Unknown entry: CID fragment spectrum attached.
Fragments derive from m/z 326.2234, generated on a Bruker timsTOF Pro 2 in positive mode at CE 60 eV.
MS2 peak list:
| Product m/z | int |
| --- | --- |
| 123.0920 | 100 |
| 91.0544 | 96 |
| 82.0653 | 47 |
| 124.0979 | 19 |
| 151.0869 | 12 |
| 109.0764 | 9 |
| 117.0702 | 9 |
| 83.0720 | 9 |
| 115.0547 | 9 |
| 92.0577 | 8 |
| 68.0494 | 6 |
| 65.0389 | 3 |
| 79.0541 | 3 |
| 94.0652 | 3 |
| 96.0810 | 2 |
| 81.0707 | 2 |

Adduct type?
[M+H]+
Which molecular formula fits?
C20H27N3O
Substructures:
amide; benzene ring; pyrazole
Candidate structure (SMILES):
n1(C)nc(C)c(CC(=O)NCC2(c3ccccc3)CCCC2)c1C
